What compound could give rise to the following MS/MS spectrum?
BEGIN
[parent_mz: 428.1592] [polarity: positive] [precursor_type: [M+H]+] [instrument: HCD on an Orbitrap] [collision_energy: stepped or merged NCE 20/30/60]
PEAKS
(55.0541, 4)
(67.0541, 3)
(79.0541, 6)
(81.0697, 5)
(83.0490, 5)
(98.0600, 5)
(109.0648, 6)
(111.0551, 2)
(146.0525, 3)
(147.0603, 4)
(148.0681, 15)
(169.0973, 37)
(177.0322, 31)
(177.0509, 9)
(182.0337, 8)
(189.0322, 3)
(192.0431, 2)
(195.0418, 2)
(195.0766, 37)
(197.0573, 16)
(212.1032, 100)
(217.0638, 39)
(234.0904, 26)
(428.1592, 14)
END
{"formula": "C20H21F4N3O3", "smiles": "O=C(NCC1(c2cc(F)cc(C(F)(F)F)c2)CC1)Nc1cc(C2CCOCC2)on1", "name": "3-({1-[3-fluoro-5-(trifluoromethyl)phenyl]cyclopropyl}methyl)-1-[5-(oxan-4-yl)-1,2-oxazol-3-yl]urea"}
